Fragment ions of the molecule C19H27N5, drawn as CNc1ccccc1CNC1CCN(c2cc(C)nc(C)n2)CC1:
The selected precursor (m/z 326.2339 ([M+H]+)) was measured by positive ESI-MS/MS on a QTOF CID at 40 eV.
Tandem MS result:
            mz  Rel. Int. (%)            Ion
--------------------------------------------
       91.0546             10          C7H7+
       93.0699              3          C7H9+
      120.0813            100        C8H10N+
      136.0875             11       C7H10N3+
      150.1026              3       C8H12N3+
      190.1342              3      C11H16N3+
      205.1450              3      C11H17N4+
      207.1613             32      C11H19N4+
Collision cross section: 187.0
